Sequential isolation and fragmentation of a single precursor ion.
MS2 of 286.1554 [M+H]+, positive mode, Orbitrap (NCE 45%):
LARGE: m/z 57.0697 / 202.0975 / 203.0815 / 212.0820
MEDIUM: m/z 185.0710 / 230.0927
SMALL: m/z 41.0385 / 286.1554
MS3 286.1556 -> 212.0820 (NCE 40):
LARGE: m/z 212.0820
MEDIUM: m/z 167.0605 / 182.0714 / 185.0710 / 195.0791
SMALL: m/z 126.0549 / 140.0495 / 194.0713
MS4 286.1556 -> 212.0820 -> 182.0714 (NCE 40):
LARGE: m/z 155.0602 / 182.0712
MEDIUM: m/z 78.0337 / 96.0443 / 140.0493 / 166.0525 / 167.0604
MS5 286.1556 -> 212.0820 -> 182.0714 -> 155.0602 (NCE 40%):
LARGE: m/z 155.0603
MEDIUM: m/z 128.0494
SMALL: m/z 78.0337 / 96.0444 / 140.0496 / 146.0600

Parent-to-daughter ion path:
C16H20N3O2+ -(C4H10O)-> C12H10N3O+ -(CH2O)-> C11H8N3+ -(CHN)-> C10H7N2+
Formula	C16H19N3O2
Name	N-[4-(hydroxymethyl)-[2,3'-bipyridin]-6'-yl]-2,2-dimethylpropanamide
Smiles	CC(C)(C)C(=O)Nc1ccc(-c2cc(CO)ccn2)cn1
